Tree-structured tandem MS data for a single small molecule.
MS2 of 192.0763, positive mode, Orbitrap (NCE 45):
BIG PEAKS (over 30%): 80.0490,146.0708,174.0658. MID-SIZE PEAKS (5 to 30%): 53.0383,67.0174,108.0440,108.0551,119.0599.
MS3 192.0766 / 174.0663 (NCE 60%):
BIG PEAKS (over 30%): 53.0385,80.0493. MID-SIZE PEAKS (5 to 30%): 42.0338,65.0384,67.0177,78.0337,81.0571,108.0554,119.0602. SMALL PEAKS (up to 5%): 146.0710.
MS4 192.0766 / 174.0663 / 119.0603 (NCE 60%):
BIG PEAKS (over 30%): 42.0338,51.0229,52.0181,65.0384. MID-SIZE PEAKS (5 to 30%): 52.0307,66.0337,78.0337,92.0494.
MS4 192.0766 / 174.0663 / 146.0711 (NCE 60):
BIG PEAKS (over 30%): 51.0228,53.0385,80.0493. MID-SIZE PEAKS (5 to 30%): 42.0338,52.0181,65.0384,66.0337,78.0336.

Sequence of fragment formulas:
C9H10N3O2+, minus H2O gives C9H8N3O+, minus C2HNO gives C7H7N2+
C9H10N3O2+, minus H2O gives C9H8N3O+, minus CO gives C8H8N3+
Q: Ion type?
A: [M+H]+
Q: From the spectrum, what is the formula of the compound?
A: C9H9N3O2
Q: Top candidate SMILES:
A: Cc1nc2ccnn2c(C)c1C(=O)O
Q: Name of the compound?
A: 5,7-dimethylpyrazolo[1,5-a]pyrimidine-6-carboxylic acid
